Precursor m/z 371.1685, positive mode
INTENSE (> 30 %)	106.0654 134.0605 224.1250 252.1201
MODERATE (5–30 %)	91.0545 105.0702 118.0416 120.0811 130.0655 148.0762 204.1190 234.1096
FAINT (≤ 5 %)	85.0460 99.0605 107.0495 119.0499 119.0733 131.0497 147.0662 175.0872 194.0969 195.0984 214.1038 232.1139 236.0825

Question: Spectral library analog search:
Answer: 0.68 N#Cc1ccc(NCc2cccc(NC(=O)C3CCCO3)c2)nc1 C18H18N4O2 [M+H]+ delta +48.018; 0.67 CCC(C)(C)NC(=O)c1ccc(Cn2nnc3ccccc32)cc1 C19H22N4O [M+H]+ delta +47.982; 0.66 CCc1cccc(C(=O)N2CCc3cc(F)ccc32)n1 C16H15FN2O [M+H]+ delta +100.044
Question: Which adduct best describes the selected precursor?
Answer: [M+H]+
Question: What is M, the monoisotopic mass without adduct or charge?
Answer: 370.1605
Question: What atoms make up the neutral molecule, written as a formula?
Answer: C20H20F2N4O
Question: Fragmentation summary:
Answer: 252.1201 C14H16F2NO+, 134.0605 C8H8NO+, 106.0654 C7H8N+
Question: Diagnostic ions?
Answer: 91.0545 = benzyl/tropylium
Question: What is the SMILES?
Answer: O=C(NCC1CCC(F)(F)C1)c1ccc(Cn2nnc3ccccc32)cc1
Question: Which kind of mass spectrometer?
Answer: Bruker timsTOF Pro 2
Question: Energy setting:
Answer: 40 eV
Question: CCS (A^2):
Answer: 196.7
